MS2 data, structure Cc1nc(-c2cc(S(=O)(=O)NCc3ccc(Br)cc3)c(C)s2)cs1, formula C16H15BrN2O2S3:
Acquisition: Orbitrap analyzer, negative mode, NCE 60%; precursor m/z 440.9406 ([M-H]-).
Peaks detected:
194.0095 16 C9H8NS2-
152.9831 3
78.9183 5 Br-
64.9697 100 HO2S-
63.9619 10 O2S-
